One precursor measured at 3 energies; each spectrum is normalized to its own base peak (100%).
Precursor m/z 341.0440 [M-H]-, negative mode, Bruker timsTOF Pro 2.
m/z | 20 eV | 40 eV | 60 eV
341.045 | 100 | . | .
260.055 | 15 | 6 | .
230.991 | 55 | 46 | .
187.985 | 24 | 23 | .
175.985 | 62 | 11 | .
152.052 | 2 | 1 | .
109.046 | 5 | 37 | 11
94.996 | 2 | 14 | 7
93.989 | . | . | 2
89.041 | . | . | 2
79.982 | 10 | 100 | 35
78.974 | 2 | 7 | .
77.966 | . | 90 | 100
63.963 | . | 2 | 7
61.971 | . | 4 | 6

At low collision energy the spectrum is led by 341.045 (C14H14FN2O3S2-); at high energy, 77.966 (NO2S-) takes over.
1. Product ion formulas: 260.055 C14H11FNOS-, 230.991 C7H7N2O3S2-, 187.985 C6H6NO2S2-, 175.985 C5H6NO2S2-, 109.046 C7H6F-, 94.996 C5H3S-, 79.982 H2NO2S-, 77.966 NO2S-
2. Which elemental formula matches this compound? C14H15FN2O3S2
3. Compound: 2-(3-fluorophenyl)-N-[2-(5-sulfamoylthiophen-2-yl)ethyl]acetamide
4. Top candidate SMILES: NS(=O)(=O)c1ccc(CCNC(=O)Cc2cccc(F)c2)s1
